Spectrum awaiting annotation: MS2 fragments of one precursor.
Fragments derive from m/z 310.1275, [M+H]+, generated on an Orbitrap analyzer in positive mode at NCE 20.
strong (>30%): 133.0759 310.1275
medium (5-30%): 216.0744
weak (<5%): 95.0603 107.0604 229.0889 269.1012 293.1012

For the [M+H]+ case the neutral comes to 310.1275 - 1.0073 = 309.1202 Da.
13 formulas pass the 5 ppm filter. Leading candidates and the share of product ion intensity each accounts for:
C9H20N5O5P +0.1 ppm, 25%
C14H14F3N5 +0.3 ppm, 100%
C11H15F4N5O -3.4 ppm, 100%
C11H16ClN9 -4.8 ppm, 77%
Tied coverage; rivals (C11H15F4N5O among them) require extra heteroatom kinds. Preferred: C14H14F3N5, +0.3 ppm, RDBE 9.
Major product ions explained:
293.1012 C14H12F3N4+, loss of ammonia (H3N)
216.0744 C9H9F3N3+, loss of C5H6N2
133.0759 C8H9N2+, loss of C6H6F3N3
Annotated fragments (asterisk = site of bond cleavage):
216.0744 *CC(C*)Nc1cc(C(F)(F)F)nc(C)n1
133.0759 *C1CN(c2ccccn2)C1
Confirmed: c1(NC2CN(c3ccccn3)C2)cc(C(F)(F)F)nc(C)n1 (C14H14F3N5).
